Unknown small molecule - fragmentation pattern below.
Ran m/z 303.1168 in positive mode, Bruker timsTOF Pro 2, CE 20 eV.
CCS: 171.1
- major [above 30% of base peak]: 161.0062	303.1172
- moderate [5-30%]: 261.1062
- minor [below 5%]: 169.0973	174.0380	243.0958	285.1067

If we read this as [M+H]+, the neutral should be 303.1168 - 1.0073 = 302.1095 Da.
Formula: C16H18N2O2S, +2.1 ppm, RDBE 9 (one of 49 candidates at 10 ppm).
Diagnostic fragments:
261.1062 C14H17N2OS+, loss of ketene (C2H2O)
174.0380 C10H8NS+, loss of C6H11NO2
161.0062 C9H5OS+, loss of C7H14N2O
Portions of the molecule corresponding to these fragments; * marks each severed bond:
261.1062 *N1CCC(CNC(=O)c2csc3ccccc23)C1
161.0062 *C(=O)c1csc2ccccc12
Compound: CC(=O)N1CCC(CNC(=O)c2csc3ccccc23)C1; Formula: C16H18N2O2S
